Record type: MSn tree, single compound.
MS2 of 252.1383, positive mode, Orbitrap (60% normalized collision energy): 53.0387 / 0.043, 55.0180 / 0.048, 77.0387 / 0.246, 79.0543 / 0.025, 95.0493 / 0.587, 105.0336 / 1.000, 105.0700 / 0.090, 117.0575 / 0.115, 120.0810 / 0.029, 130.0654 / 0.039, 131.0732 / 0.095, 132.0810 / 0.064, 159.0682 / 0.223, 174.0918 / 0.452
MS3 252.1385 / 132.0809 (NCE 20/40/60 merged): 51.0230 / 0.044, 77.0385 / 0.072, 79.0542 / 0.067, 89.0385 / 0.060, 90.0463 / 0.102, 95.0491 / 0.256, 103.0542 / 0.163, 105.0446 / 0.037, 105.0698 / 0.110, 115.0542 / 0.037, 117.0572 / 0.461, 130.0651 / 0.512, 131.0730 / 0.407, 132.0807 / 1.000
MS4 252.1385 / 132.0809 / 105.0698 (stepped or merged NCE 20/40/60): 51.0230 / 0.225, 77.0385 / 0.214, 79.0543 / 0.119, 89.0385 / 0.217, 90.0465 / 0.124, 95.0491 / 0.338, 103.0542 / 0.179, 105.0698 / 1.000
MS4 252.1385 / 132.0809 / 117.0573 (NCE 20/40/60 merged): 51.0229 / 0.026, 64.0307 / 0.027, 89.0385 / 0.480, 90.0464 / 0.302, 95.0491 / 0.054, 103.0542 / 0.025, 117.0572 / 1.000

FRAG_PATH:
C17H18NO+, minus C8H8O gives C9H10N+, minus CHN gives C8H9+
C17H18NO+, minus C8H8O gives C9H10N+, minus CH3 gives C8H7N+
- Which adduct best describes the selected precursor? [M+H]+
- So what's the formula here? C17H17NO
- Translate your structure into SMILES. Cc1ccc(C)c(NC=CC(=O)c2ccccc2)c1
